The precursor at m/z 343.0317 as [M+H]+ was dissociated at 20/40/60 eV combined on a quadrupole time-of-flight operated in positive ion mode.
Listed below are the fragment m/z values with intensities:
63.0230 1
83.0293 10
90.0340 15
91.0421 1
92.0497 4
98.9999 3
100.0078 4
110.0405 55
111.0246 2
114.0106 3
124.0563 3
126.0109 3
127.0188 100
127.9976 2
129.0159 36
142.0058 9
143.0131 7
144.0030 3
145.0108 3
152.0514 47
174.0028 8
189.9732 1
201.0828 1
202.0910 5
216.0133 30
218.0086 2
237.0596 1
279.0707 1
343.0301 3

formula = C14H12ClFN2O3S
smiles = c1(F)ccc(S(=O)(=O)Nc2cccc(Cl)c2)cc1NC(C)=O
